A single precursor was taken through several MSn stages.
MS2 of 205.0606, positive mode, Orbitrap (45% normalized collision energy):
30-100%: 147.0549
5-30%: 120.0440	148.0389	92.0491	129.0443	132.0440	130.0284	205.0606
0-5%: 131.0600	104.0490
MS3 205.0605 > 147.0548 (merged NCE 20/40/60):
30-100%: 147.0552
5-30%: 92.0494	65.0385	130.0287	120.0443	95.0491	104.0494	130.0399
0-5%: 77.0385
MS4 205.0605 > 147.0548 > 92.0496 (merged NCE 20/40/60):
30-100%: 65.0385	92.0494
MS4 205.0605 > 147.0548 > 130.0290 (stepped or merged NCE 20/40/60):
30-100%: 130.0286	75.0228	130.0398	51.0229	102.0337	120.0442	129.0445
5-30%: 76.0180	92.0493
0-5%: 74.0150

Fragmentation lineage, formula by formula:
C10H9N2O3+ -(C2H2O2)-> C8H7N2O+ -(C2HNO)-> C6H6N+
C10H9N2O3+ -(C2H2O2)-> C8H7N2O+ -(H3N)-> C8H4NO+
Adduct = [M+H]+
Formula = C10H8N2O3
Smiles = O=C(O)Cn1cnc2ccccc2c1=O
